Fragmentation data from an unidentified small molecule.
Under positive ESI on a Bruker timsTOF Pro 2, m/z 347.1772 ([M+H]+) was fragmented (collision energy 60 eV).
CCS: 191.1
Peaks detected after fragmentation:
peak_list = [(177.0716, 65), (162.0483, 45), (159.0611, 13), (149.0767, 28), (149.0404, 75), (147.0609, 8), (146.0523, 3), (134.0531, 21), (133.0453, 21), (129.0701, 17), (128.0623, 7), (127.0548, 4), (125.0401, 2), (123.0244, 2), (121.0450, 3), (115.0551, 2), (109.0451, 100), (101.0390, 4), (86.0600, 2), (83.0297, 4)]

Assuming [M+H]+, subtracting the adduct gives 347.1772 - 1.0073 = 346.1699 Da for the neutral.
57 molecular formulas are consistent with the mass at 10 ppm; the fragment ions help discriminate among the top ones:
C12H23FN8OS -0.1 ppm, 95%
C19H23FN2O3 +1.9 ppm, 99%
C13H24FN6O2P +4.9 ppm, 96%
C12H20F2N8O2 +6.3 ppm, 95%
Tie-break: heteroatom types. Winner C19H23FN2O3 (+1.9 ppm, RDBE 9); runner-up C13H24FN6O2P needs more element kinds.
Explained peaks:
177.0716 C11H10FO+, loss of C8H14N2O2
162.0483 C10H7FO+, loss of C9H17N2O2
149.0767 C10H10F+, loss of C9H14N2O3
149.0404 C9H6FO+, loss of C10H18N2O2
134.0531 C9H7F+, loss of C10H17N2O3
133.0453 C9H6F+, loss of C10H18N2O3
109.0451 C7H6F+, loss of C12H18N2O3; fluorobenzyl
Structural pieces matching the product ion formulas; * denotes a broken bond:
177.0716 *C(C)c1oc2ccc(F)cc2c1C
149.0404 *c1oc2ccc(F)cc2c1C
Result: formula C19H23FN2O3, SMILES Cc1c(C(C)NC(=O)CCCNC(=O)C2CC2)oc2ccc(F)cc12
